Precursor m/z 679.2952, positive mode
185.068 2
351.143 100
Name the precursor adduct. [2M+Na]+
Give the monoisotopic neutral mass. 328.1535
From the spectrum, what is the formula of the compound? C17H20N4O3
What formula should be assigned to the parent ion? C34H40N8NaO6+
How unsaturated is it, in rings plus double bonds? 10
Best-matching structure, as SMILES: Cc1cccc(C(=O)N2CCOC(C)C2c2nc(C3CC3)no2)n1
MS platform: Bruker timsTOF Pro 2
CE: 20/40/60 eV combined
CCS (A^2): 253.0
